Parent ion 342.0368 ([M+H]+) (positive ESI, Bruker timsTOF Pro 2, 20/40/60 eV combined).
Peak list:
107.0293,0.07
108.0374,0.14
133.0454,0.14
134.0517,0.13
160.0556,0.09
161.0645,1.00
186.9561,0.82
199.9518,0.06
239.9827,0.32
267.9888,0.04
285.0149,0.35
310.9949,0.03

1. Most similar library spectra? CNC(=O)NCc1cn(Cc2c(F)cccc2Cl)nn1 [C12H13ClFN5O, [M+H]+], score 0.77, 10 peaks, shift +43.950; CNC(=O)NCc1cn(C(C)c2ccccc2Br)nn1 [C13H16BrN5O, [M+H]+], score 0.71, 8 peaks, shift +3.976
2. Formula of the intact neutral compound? C12H13BrFN5O
3. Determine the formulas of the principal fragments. 285.0149 C10H11BrFN4+, 186.9561 C7H5BrF+, 108.0374 C7H5F+
4. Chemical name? 1-({1-[(2-bromo-4-fluorophenyl)methyl]-1H-1,2,3-triazol-4-yl}methyl)-3-methylurea
5. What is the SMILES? CNC(=O)NCc1cn(Cc2ccc(F)cc2Br)nn1
